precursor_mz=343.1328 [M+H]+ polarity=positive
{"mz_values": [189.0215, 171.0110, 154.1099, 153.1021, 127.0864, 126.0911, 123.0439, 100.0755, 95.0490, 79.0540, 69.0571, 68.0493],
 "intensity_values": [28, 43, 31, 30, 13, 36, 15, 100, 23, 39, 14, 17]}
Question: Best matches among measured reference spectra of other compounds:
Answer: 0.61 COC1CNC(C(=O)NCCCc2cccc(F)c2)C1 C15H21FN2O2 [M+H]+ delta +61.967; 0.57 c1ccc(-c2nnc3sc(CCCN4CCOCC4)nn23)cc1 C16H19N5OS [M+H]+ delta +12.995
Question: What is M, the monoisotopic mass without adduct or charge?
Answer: 342.1249
Question: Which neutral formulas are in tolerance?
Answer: C15H28ClFOS2 (+0.3 ppm), C15H22N2O5S (+1.7 ppm), C8H19F5N6OS (-1.7 ppm), C13H24F2N2O2S2 (+2.3 ppm), C9H20F5N4O2P (+3.3 ppm); 39 CHNOPSFCl formulas within 5 ppm
Question: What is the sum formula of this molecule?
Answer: C15H22N2O5S
Question: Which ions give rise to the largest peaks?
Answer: 171.0110 C7H7O3S+; 154.1099 C8H14N2O+; 126.0911 C7H12NO+; 100.0755 C5H10NO+; 79.0540 C6H7+
Question: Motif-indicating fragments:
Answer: 100.0755 = methylene-morpholinium
Question: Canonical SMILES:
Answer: COc1ccccc1S(=O)(=O)N1CC(O)C(N2CCOCC2)C1
Question: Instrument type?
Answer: Orbitrap ID-X
Question: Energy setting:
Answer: 45% (normalized)
